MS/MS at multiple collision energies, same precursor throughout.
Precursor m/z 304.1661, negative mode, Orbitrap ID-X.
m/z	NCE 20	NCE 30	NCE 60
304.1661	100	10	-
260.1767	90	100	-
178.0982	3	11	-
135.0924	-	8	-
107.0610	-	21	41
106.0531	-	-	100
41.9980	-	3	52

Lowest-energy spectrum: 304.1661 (C16H22N3O3-) on top. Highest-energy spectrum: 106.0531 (C6H6N2-) on top.
adduct	[M-H]-
fragments	260.1767 C15H22N3O-, 178.0982 C9H12N3O-, 107.0610 C6H7N2-, 106.0531 C6H6N2-, 41.9980 CNO-
formula	C16H23N3O3
smiles	CCn1cc(C(=O)N2CCCCC2CC(=O)O)c(C2CC2)n1
